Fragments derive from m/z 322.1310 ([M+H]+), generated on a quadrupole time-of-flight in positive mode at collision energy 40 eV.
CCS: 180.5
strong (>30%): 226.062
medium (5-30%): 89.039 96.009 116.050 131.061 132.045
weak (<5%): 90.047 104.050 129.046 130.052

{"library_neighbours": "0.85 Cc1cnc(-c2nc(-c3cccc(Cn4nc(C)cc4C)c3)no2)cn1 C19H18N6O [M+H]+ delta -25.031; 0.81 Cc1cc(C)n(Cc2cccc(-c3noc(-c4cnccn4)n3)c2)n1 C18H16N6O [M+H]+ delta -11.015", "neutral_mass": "321.1226", "formula": "C17H15N5O2", "rdbe": "13", "groups": "benzene ring, pyrazole", "smiles": "Cc1cc(C)n(Cc2cccc(-c3noc(-c4ccon4)n3)c2)n1"}
